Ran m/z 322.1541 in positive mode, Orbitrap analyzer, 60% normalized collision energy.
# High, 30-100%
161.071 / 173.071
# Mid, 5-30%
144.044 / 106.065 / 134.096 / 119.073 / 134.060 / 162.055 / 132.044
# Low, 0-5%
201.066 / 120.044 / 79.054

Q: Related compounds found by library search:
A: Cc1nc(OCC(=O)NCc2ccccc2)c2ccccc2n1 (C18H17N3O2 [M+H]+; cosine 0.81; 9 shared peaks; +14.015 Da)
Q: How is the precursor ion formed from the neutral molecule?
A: [M+H]+
Q: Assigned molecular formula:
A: C19H19N3O2
Q: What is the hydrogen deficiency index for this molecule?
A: 12
Q: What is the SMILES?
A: CCc1ccccc1NC(=O)COc1nc(C)nc2ccccc12
